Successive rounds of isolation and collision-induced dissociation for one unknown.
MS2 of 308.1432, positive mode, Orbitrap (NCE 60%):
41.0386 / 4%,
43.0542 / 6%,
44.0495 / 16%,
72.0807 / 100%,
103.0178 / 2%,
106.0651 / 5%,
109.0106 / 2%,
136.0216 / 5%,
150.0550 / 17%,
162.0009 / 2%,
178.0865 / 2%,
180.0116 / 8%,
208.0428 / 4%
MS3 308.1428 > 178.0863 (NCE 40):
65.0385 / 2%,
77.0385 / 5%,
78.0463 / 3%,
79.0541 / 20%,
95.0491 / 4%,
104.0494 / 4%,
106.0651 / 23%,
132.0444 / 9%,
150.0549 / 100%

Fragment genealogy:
C15H22N3O2S+ -(C5H10N2S)-> C10H12NO2+
{"adduct": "[M+H]+", "formula": "C15H21N3O2S", "smiles": "CCCN1CNC(=S)N(c2ccc(C(=O)OCC)cc2)C1", "name": "ethyl 4-(5-propyl-2-thioxo-1,3,5-triazinan-1-yl)benzoate"}
